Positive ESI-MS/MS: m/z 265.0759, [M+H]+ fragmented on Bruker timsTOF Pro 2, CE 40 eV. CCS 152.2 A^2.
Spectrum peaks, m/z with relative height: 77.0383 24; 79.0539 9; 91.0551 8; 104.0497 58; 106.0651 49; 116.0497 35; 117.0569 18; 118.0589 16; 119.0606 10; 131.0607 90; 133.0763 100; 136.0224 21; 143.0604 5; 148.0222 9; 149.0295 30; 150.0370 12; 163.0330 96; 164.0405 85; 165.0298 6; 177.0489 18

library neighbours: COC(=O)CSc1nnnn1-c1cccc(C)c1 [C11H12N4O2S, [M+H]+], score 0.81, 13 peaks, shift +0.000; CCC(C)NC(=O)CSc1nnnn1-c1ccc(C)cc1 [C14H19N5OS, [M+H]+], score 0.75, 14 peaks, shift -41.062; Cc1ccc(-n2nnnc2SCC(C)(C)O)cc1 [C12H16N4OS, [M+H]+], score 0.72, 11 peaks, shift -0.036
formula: C11H12N4O2S
precursor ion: C11H13N4O2S+
groups: ester, methoxy, thioether, benzene ring
smiles: O(C)C(=O)CSc1nnnn1-c1ccccc1C
name: methyl 2-{[1-(2-methylphenyl)-1H-1,2,3,4-tetrazol-5-yl]sulfanyl}acetate
